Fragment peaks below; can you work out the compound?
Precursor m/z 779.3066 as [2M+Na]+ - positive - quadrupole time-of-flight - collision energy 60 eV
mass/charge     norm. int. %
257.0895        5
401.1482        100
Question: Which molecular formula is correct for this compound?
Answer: C22H22N2O4
Question: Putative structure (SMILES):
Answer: CC(NC(=O)COc1cccc(N2CCCC2=O)c1)c1cc2ccccc2o1
